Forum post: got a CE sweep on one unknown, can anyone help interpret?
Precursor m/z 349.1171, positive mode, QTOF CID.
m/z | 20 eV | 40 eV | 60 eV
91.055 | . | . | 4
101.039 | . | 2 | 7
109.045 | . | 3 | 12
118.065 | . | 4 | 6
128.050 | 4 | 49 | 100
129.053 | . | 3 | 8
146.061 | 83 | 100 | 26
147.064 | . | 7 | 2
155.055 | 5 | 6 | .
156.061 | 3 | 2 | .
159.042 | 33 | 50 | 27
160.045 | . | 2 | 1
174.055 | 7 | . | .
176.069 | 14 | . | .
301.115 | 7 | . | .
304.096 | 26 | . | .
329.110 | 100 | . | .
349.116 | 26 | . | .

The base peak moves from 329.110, C18H15F2N2O2+, at the lowest energy to 128.050, C9H6N+, at the highest.
ADDUCT: [M+H]+
FORMULA: C18H15F3N2O2
SMILES: O=C1CC(C(=O)NCc2ccc(C(F)(F)F)cc2)c2ccccc2N1
NAME: 2-oxo-N-{[4-(trifluoromethyl)phenyl]methyl}-1,2,3,4-tetrahydroquinoline-4-carboxamide
